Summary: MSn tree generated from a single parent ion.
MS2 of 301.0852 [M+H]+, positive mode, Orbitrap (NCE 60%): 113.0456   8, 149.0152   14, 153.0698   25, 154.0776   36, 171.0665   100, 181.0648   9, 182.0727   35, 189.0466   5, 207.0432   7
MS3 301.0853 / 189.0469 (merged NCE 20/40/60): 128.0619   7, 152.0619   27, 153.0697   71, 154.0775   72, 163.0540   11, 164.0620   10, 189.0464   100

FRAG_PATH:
C15H14ClN4O+, minus C3H4N4O gives C12H10Cl+
- What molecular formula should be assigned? C15H13ClN4O
- 2D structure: c1(C2CC(c3ccco3)n3ncnc3N2)ccccc1Cl
